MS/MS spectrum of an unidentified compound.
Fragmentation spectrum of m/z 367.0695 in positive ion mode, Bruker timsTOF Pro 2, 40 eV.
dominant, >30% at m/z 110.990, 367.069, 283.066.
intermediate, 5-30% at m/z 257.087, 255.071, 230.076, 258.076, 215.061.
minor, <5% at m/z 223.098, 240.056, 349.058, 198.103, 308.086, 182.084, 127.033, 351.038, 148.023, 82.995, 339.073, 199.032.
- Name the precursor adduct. [M+H]+
- Provide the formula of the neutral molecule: C18H14N4OS2
- Predicted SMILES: Cn1ccnc1-c1sc(NC(=O)c2cccs2)nc1-c1ccccc1
